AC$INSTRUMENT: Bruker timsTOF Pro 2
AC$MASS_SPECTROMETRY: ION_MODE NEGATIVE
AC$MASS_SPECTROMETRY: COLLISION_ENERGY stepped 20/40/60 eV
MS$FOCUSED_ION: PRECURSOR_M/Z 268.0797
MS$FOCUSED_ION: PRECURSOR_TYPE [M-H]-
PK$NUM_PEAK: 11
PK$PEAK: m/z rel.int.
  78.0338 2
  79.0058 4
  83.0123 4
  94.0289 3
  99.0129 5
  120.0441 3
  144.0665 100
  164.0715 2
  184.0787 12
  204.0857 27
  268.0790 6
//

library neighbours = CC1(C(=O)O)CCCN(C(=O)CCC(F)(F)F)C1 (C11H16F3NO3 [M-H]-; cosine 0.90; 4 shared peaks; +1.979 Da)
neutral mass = 269.0875
candidate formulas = C16H15NOS (-1.7 ppm), C10H14F3NO4 (-1.9 ppm), C8H17ClFN5S (-2.8 ppm), C13H16FNO2S (-6.0 ppm), C16H12FNO2 (+6.6 ppm); 22 CHNOPSFCl formulas within 10 ppm
formula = C10H14F3NO4
fragments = 144.0665 C6H10NO3-, 99.0129 C4H2FNO-, 83.0123 C2H2F3-
rdbe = 3
groups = carboxylic acid; amide; morpholine; trifluoromethyl
smiles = O=C(O)CC1COCCN1C(=O)CCC(F)(F)F
